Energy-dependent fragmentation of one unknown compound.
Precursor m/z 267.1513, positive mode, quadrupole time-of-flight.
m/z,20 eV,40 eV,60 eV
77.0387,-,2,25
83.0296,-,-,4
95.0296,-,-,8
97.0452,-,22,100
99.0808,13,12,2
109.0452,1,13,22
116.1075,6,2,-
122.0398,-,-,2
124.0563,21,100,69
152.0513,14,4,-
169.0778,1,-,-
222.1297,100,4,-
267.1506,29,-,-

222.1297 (C13H17FNO+) rules the low-energy spectrum, and 97.0452 (C6H6F+) rules the high-energy one.
{"adduct": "[M+H]+", "formula": "C14H19FN2O2", "smiles": "CC(NC(C(N)=O)c1ccc(F)cc1)C1CCCO1", "name": "2-(4-fluorophenyl)-2-{[1-(oxolan-2-yl)ethyl]amino}acetamide"}
